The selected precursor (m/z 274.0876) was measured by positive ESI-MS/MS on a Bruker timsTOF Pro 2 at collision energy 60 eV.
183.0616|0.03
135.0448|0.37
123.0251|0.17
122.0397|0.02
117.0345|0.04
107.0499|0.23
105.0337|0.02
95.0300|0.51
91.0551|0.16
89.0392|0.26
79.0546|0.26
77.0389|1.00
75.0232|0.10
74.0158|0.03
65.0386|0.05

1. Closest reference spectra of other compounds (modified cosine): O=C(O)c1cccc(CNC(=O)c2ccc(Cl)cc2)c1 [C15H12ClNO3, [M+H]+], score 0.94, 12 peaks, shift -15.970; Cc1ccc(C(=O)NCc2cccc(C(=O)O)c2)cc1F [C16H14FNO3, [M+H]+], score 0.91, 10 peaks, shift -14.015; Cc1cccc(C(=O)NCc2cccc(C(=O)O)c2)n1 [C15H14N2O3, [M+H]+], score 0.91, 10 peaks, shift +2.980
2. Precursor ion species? [M+H]+
3. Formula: C15H12FNO3
4. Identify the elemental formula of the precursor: C15H13FNO3+
5. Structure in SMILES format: O=C(O)c1cccc(CNC(=O)c2cccc(F)c2)c1
